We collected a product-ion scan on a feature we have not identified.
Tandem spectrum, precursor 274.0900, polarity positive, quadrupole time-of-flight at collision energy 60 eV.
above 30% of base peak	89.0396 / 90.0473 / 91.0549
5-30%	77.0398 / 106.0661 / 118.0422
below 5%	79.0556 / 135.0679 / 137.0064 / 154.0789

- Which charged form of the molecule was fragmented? [M+H]+
- Neutral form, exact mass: 273.0823
- Composition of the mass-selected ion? C15H16NO2S+
- Which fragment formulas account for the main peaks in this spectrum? 118.0422 C8H6O+, 106.0661 C7H8N+, 91.0549 C7H7+, 90.0473 C7H6+, 89.0396 C7H5+
- Which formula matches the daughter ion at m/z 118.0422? C8H6O+
- Determine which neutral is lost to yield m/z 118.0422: C7H10NOS
- List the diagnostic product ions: 91.0549 = benzyl/tropylium; 77.0398 = phenyl
- Suggest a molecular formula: C15H15NO2S
- Rings/DBs: 9
- Which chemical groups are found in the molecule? amide, methoxy, thioether, benzene ring
- Top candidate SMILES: COc1cccc(SCc2ccc(C(N)=O)cc2)c1
- Identify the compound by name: 4-{[(3-methoxyphenyl)sulfanyl]methyl}benzamide
